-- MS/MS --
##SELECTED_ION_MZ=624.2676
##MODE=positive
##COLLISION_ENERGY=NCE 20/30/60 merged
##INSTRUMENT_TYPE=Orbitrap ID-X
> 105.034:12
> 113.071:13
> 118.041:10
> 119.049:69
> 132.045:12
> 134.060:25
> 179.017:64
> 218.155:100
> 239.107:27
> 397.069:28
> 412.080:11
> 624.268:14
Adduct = [M+H]+
Candidate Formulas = C32H41N5O4S2 (+0.5 ppm), C26H46ClN5O6S2 (+4.0 ppm), C32H38FN5O5S (+4.1 ppm); 294 CHNOPSFCl formulas within 5 ppm
Formula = C32H41N5O4S2
Precursor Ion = C32H42N5O4S2+
Fragments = 218.155 C14H20NO+, 179.017 C9H7O2S+, 134.060 C8H8NO+, 132.045 C8H6NO+, 119.049 C8H7O+, 118.041 C8H6O+, 113.071 C5H9N2O+, 105.034 C7H5O+
Diagnostic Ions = 105.034 = benzoyl
Class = Toluenes
Groups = amide; methoxy; secondary amine; benzene ring; piperazine; thiazole
Smiles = C(C)(NCc1ccc(C(=O)Nc2ncc(Sc3cc(C(=O)N4CCN(C(C)=O)CC4)c(OC)cc3C)s2)cc1)C(C)(C)C
